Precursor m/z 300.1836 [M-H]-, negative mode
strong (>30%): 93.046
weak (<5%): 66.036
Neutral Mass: 301.1903
Formula: C16H23N5O
Fragments: 93.046 C5H5N2-
Smiles: Cc1nn(C(C)(C)C)cc1C(C)NC(=O)Nc1cccnc1
Instrument: Bruker timsTOF Pro 2
Collision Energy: 60 eV
Ccs: 183.0
